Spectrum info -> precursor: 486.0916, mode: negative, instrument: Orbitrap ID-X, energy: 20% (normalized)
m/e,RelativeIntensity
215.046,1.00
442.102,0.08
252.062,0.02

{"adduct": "[M-H]-", "neutral_mass": "487.0991", "formula": "C23H16F3N3O6", "rdbe": "16", "smiles": "c1ccc2c(c1C(F)(F)F)CCC2n1c(=O)c(C(=O)O)cn(-c2ccc3c(c2)oc(=O)n3C)c1=O", "name": "Fulacimstat"}
